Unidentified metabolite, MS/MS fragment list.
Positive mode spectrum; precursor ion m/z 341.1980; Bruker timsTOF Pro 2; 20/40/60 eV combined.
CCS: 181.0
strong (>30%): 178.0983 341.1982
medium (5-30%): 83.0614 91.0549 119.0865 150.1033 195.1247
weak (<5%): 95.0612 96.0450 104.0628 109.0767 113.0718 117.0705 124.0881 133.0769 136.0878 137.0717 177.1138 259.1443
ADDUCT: [M+H]+
FORMULA: C19H24N4O2
SMILES: CCc1ccc(CC(=O)NC2CCC(=O)NC2c2cncn2C)cc1
